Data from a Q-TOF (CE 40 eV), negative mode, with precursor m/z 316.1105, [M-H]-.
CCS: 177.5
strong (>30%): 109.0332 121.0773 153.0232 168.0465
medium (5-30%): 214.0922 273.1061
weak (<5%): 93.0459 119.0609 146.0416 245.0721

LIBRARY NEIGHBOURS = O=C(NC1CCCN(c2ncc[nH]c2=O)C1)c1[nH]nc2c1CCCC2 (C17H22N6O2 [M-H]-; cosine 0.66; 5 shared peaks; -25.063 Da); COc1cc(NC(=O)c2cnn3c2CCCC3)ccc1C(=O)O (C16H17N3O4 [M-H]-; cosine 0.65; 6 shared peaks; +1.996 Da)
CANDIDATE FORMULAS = C16H16FN3O3 (+0.7 ppm), C18H20ClNO2 (-1.5 ppm), C10H22Cl2FN5O (-2.4 ppm), C9H13F2N9O2 (+5.5 ppm), C10H18F3N3O5 (-6.6 ppm); 52 CHNOPSFCl formulas within 10 ppm
FORMULA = C16H16FN3O3
FRAGMENTS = 168.0465 C8H7FNO2-; 153.0232 C7H4FNO2-; 121.0773 C7H9N2-; 109.0332 C6H4FN-; 93.0459 C5H5N2-
SMILES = COC(=O)c1ccc(NC(=O)c2[nH]nc3c2CCCC3)cc1F
NAME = methyl 2-fluoro-4-(4,5,6,7-tetrahydro-2H-indazole-3-amido)benzoate
